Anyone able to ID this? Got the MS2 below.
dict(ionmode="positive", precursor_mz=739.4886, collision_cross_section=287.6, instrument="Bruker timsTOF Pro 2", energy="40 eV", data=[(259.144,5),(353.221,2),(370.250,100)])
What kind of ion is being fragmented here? [2M+H]+. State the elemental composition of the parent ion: C44H63N6O4+. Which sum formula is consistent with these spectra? C22H31N3O2. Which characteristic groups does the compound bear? amide; lactam; secondary amine; benzene ring; piperazine. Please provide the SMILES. O=C1CCCCN1Cc1ccc(C(=O)N2CCNC3(CCCCC3)C2)cc1. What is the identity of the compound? 1-[(4-{1,4-diazaspiro[5.5]undecane-4-carbonyl}phenyl)methyl]piperidin-2-one.
